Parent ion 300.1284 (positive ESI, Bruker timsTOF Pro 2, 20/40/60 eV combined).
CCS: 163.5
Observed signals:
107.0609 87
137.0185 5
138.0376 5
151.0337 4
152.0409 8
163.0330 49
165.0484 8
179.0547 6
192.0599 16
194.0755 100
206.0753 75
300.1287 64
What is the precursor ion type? [M+H]+. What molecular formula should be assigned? C15H17N5S. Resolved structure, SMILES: Cc1sc2ncnc(N(C)CCc3cnccn3)c2c1C. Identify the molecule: N,5,6-trimethyl-N-[2-(pyrazin-2-yl)ethyl]thieno[2,3-d]pyrimidin-4-amine.
